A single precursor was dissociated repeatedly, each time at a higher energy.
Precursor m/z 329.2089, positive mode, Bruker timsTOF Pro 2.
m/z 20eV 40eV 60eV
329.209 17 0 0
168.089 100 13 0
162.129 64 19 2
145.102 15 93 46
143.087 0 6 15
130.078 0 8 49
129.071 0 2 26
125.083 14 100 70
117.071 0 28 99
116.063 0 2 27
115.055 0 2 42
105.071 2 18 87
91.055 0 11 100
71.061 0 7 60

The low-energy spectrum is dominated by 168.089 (C6H10N5O+), the high-energy spectrum by 91.055 (C7H7+).
1. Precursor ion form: [M+H]+
2. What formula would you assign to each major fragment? 168.089 C6H10N5O+; 162.129 C11H16N+; 145.102 C11H13+; 143.087 C11H11+; 130.078 C10H10+; 129.071 C10H9+; 125.083 C5H9N4+; 117.071 C9H9+
3. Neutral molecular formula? C17H24N6O
4. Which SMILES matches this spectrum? CCC1Cc2ccccc2CN1C(=O)NCc1nnc(N(C)C)[nH]1
